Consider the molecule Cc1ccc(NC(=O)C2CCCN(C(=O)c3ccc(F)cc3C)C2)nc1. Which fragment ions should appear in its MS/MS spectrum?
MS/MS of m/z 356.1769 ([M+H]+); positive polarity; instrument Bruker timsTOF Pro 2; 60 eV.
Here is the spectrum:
pic 137.0401 / 0.86 <C8H6FO+>
pic 109.0764 / 0.02 <C6H9N2+>
pic 109.0452 / 1.00 <C7H6F+>
pic 92.0499 / 0.02 <C6H6N+>
pic 83.0298 / 0.13
